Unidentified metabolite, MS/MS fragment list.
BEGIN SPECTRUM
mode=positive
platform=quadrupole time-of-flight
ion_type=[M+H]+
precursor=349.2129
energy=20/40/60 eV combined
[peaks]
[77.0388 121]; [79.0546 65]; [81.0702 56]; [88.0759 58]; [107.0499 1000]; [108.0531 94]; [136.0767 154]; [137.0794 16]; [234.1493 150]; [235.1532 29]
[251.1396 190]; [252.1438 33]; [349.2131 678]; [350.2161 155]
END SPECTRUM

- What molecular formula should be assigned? C19H28N2O4
- What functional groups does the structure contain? amide; phenol; alcohol; tertiary amine; benzene ring; morpholine
- Report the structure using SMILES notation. O=C(CN(Cc1cccc(O)c1)C1CCC(O)CC1)N1CCOCC1
